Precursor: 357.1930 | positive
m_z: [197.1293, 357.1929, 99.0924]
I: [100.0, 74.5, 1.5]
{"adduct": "[M+H]+", "formula": "C19H24N4O3", "precursor_ion": "C19H25N4O3+", "smiles": "N#Cc1ccc(NC(=O)CCN2CCN(C(=O)C3CCCO3)CC2)cc1", "name": "N-(4-cyanophenyl)-3-[4-(oxolane-2-carbonyl)piperazin-1-yl]propanamide", "instrument": "Bruker timsTOF Pro 2", "collision_energy": "20 eV", "ccs": "199.8"}
